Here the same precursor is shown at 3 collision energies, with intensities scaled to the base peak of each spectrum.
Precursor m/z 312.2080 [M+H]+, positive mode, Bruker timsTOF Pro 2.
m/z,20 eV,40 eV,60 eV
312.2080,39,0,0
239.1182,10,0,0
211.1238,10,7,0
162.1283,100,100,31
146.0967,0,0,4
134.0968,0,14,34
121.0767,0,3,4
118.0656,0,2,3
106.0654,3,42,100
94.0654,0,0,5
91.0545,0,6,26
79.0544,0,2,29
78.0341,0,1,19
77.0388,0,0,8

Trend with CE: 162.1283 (C11H16N+) dominant early, 106.0654 (C7H8N+) dominant late.
FORMULA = C19H25N3O
SMILES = CCN(CC)C(C(=O)NCCc1ccccn1)c1ccccc1
NAME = 2-(diethylamino)-2-phenyl-N-[2-(pyridin-2-yl)ethyl]acetamide
